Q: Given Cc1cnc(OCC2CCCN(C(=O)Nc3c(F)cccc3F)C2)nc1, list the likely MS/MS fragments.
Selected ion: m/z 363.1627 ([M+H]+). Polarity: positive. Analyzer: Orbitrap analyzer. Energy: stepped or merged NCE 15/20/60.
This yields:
253.115 (100, C13H15F2N2O+), 44.049 (31, C2H6N+), 98.096 (15, C6H12N+), 234.124 (5, C12H16N3O2+), 81.070 (4, C6H9+), 69.070 (4, C5H9+), 111.055 (2, C5H7N2O+)
